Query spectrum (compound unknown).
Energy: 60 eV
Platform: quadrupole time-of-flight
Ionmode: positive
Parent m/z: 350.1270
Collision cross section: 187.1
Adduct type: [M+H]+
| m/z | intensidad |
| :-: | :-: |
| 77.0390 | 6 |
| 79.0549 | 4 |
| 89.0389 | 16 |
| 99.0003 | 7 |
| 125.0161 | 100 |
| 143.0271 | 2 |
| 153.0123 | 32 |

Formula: C17H20ClN3O3
Smiles: Cc1cc(Cl)cc(C(=O)NCC2CC(c3nc(C)no3)CC2O)c1
